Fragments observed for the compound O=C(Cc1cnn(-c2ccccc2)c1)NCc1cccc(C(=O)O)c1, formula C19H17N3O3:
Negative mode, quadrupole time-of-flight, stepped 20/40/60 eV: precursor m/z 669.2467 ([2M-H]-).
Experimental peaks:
<masses>334.1195 157.0775 183.0557</masses>
<heights>100 16 2</heights>
CCS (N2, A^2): 244.1
